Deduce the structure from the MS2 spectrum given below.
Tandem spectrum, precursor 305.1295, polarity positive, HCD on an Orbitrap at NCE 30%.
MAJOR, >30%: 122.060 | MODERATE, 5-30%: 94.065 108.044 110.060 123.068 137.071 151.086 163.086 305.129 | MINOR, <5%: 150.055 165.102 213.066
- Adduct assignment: [M+H]+
- Neutral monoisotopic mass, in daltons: 304.1223
- Ion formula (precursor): C16H18FN2O3+
- Annotate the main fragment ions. 163.086 C9H11N2O+; 151.086 C8H11N2O+; 137.071 C7H9N2O+; 123.068 C7H9NO+; 122.060 C7H8NO+; 110.060 C6H8NO+; 108.044 C6H6NO+; 94.065 C6H8N+
- What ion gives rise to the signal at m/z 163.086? C9H11N2O+
- Neutral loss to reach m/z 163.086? C7H7FO2
- Determine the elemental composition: C16H17FN2O3
- What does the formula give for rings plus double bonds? 9
- Functional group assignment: amide; methoxy; benzene ring; pyridine; aryl fluoride
- What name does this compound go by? 2-(4-FLUOROPHENOXY)-N-[(2-METHOXYPYRIDIN-3-YL)METHYL]-N-METHYLACETAMIDE
- What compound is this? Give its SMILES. COc1ncccc1CN(C)C(=O)COc1ccc(F)cc1
